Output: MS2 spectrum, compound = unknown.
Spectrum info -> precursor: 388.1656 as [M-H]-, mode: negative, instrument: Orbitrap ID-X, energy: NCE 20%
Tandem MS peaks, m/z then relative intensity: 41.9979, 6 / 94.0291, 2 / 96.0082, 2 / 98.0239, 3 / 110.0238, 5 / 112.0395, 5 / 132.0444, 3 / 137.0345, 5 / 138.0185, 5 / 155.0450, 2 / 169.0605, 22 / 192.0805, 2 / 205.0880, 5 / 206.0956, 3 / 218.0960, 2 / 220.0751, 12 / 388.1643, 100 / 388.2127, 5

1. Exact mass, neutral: 389.1739
2. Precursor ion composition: C23H22N3O3-
3. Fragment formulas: 169.0605 C7H9N2O3-, 138.0185 C6H4NO3-, 137.0345 C6H5N2O2-, 112.0395 C5H6NO2-, 110.0238 C5H4NO2-, 98.0239 C4H4NO2-, 41.9979 CNO-
4. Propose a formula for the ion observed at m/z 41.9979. CNO-
5. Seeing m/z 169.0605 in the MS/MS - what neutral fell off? C16H13N
6. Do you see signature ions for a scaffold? 41.9979 = cyanate
7. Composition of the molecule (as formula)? C23H23N3O3
8. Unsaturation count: 14
9. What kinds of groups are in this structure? amide; methoxy; benzene ring; indole
10. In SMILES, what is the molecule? COc1cc(CCC(=O)NCC(c2ccccc2)c2c[nH]c3ccccc23)on1
